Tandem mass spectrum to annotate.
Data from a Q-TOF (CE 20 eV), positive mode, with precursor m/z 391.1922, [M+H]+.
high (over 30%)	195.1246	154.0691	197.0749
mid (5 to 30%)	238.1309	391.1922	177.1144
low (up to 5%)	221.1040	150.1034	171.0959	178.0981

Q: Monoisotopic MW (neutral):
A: 390.1838
Q: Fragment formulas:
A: 238.1309 C10H16N5O2+; 197.0749 C9H13N2OS+; 195.1246 C9H15N4O+; 177.1144 C9H13N4+; 154.0691 C8H12NS+
Q: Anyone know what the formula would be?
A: C18H26N6O2S
Q: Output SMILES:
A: Cc1nc(C(C)(C)NC(=O)NC2CCCN(c3ccn(C)n3)C2=O)sc1C
